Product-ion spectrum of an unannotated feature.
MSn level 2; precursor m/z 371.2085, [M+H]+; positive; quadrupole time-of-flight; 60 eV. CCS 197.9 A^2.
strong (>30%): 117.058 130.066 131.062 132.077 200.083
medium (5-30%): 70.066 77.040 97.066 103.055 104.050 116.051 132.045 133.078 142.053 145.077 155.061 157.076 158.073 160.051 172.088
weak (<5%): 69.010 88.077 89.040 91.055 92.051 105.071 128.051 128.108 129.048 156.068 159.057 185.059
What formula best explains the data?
C20H26N4O3
Predicted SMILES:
Cc1cc(NC(=O)N2CC(C)OC3(CCOC3C)C2)nn1-c1ccccc1
Common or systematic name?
1,7-dimethyl-N-(5-methyl-1-phenyl-1H-pyrazol-3-yl)-2,6-dioxa-9-azaspiro[4.5]decane-9-carboxamide
